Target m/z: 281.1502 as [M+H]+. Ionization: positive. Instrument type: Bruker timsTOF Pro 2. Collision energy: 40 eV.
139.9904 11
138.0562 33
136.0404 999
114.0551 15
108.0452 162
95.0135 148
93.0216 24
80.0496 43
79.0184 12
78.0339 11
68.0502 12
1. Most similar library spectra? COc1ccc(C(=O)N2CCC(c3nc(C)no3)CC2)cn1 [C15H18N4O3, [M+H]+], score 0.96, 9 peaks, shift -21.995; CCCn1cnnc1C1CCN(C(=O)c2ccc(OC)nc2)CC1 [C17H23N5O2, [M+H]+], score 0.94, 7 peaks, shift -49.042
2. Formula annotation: C14H20N2O4
3. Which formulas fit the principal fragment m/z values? 138.0562 C7H8NO2+; 136.0404 C7H6NO2+; 108.0452 C6H6NO+; 95.0135 C5H3O2+; 80.0496 C5H6N+
4. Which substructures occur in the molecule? amide, methoxy, pyridine, morpholine
5. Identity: 3-(2-methoxyethyl)-4-(6-methoxypyridine-3-carbonyl)morpholine
6. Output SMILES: COCCC1COCCN1C(=O)c1ccc(OC)nc1
